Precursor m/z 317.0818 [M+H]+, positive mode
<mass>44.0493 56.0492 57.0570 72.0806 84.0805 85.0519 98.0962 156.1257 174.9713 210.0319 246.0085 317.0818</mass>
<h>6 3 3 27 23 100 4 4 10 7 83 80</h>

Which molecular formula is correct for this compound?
C14H18Cl2N2O2
Give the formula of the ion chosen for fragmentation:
C14H19Cl2N2O2+
Major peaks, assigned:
246.0085 C10H10Cl2NO2+; 174.9713 C7H5Cl2O+; 85.0519 C4H7NO+; 84.0805 C5H10N+; 72.0806 C4H10N+
Assigned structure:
O=C(COc1ccc(Cl)cc1Cl)NCCN1CCCC1
Which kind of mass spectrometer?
Orbitrap ID-X
Collision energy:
stepped or merged NCE 20/30/60
